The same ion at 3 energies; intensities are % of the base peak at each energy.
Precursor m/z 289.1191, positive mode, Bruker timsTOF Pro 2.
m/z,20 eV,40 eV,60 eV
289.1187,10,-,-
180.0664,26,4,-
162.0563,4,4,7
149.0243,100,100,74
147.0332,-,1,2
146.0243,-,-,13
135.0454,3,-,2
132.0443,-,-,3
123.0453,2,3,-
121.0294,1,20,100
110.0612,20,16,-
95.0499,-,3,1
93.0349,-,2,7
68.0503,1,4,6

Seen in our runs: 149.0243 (C8H5O3+) tops the low-energy scan, 121.0294 (C7H5O2+) tops the high-energy scan.
adduct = [M+H]+
fragments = 180.0664 C9H10NO3+, 149.0243 C8H5O3+, 146.0243 C8H4NO2+, 121.0294 C7H5O2+, 110.0612 C6H8NO+
formula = C15H16N2O4
smiles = c1cc2c(cc1C(=O)N(C)Cc1c(C)noc1C)OCO2
